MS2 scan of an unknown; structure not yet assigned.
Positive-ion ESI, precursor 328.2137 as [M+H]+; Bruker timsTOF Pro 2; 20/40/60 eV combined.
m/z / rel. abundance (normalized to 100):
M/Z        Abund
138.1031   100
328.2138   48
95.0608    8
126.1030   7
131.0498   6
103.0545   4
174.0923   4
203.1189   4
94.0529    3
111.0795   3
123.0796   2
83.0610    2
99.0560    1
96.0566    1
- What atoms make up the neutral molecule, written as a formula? C18H25N5O
- Any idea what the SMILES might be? c1cccc(C2CC(=O)NCCN2Cc2cnc(N(C)C)n2C)c1
- Identified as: 1-{[2-(dimethylamino)-1-methyl-1H-imidazol-5-yl]methyl}-7-phenyl-1,4-diazepan-5-one
